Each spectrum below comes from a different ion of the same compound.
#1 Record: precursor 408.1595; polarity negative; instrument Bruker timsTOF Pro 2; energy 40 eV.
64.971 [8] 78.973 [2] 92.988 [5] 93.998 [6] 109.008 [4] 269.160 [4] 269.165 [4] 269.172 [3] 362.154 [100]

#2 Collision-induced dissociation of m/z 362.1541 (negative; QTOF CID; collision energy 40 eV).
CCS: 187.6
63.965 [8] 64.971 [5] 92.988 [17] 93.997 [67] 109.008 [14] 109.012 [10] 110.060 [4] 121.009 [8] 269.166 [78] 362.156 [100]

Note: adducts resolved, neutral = 363.1613 from 408.1595 as [M+HCOO]-, 363.1614 from 362.1541 as [M-H]-.
Q: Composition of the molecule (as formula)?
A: C18H25N3O3S
Q: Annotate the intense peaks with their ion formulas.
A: from the [M-H]- precursor, 269.166 C17H21N2O-, 109.008 CH5N2O2S-, 93.997 CH4NO2S-, 92.988 CH3NO2S-, 64.971 HO2S-
Q: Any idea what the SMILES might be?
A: CNS(=O)(=O)N1CCC(C(=O)N2CC3CCC2c2ccccc23)CC1
